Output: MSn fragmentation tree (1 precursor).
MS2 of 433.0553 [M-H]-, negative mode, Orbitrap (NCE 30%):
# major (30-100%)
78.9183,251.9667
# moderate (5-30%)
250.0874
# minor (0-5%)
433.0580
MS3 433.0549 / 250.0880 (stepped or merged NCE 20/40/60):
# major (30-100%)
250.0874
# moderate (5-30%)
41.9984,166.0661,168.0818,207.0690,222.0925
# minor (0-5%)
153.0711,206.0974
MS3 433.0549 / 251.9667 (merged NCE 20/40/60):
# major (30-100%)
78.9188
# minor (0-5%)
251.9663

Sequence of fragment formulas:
C23H18BrN2O2-, minus C7H6BrN gives C16H12NO2-
C23H18BrN2O2-, minus C13H11N gives C10H7BrNO2-
{"formula": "C23H19BrN2O2", "smiles": "O=C(Nc1ccccc1Br)C1CC(=O)N(c2ccc3c4c(cccc24)CC3)C1"}
